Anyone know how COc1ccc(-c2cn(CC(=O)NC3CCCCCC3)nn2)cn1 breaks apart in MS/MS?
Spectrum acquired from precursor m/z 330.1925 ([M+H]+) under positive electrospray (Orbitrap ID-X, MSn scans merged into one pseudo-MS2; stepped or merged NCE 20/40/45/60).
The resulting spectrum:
peak_mz	Abundance	ion
330.192	999	C17H24N5O2+
133.040	946
105.045	457
148.063	446
78.034	367	C5H4N+
51.023	347	C4H3+
161.071	285
147.055	187
60.044	164	C2H6NO+
55.054	125	C4H7+
58.029	105	C2H4NO+
95.085	78	C7H11+
122.060	67
206.093	64
106.029	60	C6H4NO+
137.071	54
